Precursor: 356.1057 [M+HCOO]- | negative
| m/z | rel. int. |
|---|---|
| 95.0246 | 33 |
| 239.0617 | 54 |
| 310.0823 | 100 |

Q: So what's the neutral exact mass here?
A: 311.1070
Q: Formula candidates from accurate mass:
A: C11H22ClN3O3S (+1.5 ppm), C17H14FN3O2 (+1.6 ppm), C10H22N3O4PS (+2.0 ppm); 21 CHNOPSFCl formulas within 5 ppm
Q: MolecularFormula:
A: C17H14FN3O2
Q: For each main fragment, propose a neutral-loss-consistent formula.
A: 95.0246 C4H3N2O-
Q: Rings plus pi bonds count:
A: 12
Q: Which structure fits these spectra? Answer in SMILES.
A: CCc1nnc(-c2ccc(NC(=O)c3ccc(F)cc3)cc2)o1
Q: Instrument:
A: Orbitrap ID-X
Q: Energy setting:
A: stepped or merged NCE 15/20/60
